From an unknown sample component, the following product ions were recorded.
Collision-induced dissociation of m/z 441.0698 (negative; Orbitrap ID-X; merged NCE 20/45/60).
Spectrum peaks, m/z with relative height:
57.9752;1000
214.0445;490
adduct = [M-H]-
formula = C20H18N4O4S2
smiles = Cc1nn2c(CNS(=O)(=O)c3ccc4c(c3)OCCO4)c(-c3ccccc3)nc2s1
name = N-({2-METHYL-6-PHENYLIMIDAZO[2,1-B][1,3,4]THIADIAZOL-5-YL}METHYL)-2,3-DIHYDRO-1,4-BENZODIOXINE-6-SULFONAMIDE
